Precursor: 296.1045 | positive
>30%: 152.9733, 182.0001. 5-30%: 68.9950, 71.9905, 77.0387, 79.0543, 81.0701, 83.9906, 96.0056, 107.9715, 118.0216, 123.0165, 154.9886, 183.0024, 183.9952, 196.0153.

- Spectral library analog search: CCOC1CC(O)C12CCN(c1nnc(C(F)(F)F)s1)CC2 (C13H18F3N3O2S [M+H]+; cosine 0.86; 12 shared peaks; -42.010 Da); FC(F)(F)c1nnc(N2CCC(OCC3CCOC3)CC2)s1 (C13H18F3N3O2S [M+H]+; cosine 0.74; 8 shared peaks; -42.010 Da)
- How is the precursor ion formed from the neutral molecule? [M+H]+
- Molecular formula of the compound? C11H16F3N3OS
- Best-matching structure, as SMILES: CCOCC1CCN(c2nnc(C(F)(F)F)s2)CC1
- Name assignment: 4-(ethoxymethyl)-1-[5-(trifluoromethyl)-1,3,4-thiadiazol-2-yl]piperidine
- Which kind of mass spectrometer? Bruker timsTOF Pro 2
- Collision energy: 60 eV
- CCS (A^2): 161.5
